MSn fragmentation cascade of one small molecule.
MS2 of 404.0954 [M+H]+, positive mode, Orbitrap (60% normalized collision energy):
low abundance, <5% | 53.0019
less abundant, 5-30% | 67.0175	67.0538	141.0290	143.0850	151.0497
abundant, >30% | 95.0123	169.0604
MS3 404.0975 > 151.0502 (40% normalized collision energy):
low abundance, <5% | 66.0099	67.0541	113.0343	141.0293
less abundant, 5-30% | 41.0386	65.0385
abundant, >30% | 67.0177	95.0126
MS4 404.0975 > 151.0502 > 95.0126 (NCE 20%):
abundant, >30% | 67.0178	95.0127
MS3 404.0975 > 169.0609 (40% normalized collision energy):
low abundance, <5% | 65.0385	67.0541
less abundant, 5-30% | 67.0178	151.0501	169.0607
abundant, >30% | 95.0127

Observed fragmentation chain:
C19H23BrN3O2+ -(C12H16BrN)-> C7H7N2O2+ -(C2H4N2)-> C5H3O2+
So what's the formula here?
C19H22BrN3O2
Connectivity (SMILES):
CCn1nc(C(=O)N2CCC(C)(c3ccc(Br)cc3)CC2)ccc1=O
